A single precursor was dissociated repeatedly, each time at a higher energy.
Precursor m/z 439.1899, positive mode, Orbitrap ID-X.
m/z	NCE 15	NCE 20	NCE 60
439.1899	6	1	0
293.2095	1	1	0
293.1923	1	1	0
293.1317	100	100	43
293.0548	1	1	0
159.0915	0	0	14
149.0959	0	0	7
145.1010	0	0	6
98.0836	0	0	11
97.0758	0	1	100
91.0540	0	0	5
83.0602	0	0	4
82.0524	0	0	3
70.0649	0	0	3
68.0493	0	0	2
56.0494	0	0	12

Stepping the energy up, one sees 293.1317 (C15H21N2O2S+) lose its lead to 97.0758 (C5H9N2+).
ADDUCT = [M+H]+
FRAGMENTS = 293.1317 C15H21N2O2S+, 98.0836 C5H10N2+, 97.0758 C5H9N2+, 56.0494 C3H6N+
FORMULA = C22H26N6O2S
SMILES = O=S(=O)(c1ccc2c(c1)CCCC2)N1CCN(Cc2nnnn2-c2ccccc2)CC1
